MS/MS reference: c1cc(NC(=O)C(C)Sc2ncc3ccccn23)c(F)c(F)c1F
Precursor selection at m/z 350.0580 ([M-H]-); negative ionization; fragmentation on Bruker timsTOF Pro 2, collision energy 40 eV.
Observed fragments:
(117.047 11%)
(146.022 2%) <C6H3F3N->
(148.010 3%) <C7H4N2S->
(149.018 100%) <C7H5N2S->
(154.012 4%) <C7H2F2NO->
(180.026 3%) <C9H4F2NO->
CCS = 170.8
